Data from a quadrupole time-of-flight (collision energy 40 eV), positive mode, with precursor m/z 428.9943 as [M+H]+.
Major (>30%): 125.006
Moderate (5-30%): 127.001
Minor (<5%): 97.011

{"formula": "C16H17BrN2O3S2", "precursor_ion": "C16H18BrN2O3S2+", "fragments": "125.006 C6H5OS+", "groups": "amide, sulfonamide, benzene ring, piperazine, thiophene, aryl bromide", "smiles": "Cc1ccsc1C(=O)N1CCN(S(=O)(=O)c2cccc(Br)c2)CC1", "name": "1-(3-bromobenzenesulfonyl)-4-(3-methylthiophene-2-carbonyl)piperazine"}
